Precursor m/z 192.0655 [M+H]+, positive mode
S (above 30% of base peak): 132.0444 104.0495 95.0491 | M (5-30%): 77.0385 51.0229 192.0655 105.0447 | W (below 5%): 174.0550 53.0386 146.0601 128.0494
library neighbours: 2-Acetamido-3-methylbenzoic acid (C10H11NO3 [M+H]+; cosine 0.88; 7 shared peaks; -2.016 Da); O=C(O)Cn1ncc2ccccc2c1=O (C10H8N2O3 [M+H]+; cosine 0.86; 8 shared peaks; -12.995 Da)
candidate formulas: C10H9NO3 (-0.1 ppm), C8H11F2NS (+1.0 ppm), C5H10ClN5O (+4.4 ppm)
formula: C10H9NO3
smiles: O=C(O)CC1NC(=O)c2ccccc21
instrument: Orbitrap ID-X, MSn scans merged into one pseudo-MS2
collision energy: NCE 20/30/40/60 merged
